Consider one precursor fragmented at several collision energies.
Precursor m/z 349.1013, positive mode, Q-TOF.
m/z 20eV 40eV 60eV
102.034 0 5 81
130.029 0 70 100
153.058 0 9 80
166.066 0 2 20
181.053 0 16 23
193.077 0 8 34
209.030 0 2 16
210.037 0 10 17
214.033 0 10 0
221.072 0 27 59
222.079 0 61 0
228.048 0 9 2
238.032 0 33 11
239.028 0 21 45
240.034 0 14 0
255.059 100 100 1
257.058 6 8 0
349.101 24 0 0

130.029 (C8H4NO+) becomes the base peak at high energy, while 255.059 (C14H11N2OS+) holds that role at low energy.
Q: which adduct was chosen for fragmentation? [M+H]+. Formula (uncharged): C20H16N2O2S. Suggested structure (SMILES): O=c1c2ccccc2c(-c2cccs2)nn1CCOc1ccccc1.
